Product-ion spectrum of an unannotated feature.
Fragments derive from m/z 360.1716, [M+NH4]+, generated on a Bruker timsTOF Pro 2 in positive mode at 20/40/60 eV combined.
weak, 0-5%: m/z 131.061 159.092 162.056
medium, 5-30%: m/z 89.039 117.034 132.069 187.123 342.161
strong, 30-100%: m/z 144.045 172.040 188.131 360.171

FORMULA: C19H19FN2O3
SMILES: Cc1ccc(CN2CCC(NC(=O)c3ccc(O)cc3F)C2=O)cc1
